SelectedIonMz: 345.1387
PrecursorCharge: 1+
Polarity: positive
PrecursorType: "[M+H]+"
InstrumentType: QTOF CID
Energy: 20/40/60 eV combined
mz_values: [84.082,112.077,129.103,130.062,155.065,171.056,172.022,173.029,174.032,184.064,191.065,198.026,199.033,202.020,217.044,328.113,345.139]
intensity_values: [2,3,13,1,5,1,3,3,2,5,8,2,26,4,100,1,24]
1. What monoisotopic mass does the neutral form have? 344.1307
2. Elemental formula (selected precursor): C17H21N4O2S+
3. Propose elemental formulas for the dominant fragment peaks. 217.044 C11H9N2OS+; 199.033 C11H7N2S+; 129.103 C6H13N2O+
4. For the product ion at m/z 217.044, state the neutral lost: C6H12N2O
5. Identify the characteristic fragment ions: 84.082 = tetrahydropyridinium (piperidine type)
6. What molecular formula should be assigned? C17H20N4O2S
7. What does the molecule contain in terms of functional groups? amide, urea, pyridine, piperidine, thiophene
8. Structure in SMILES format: n1cccc(NC(=O)N2CCCC(C(N)=O)C2)c1-c1ccc(C)s1
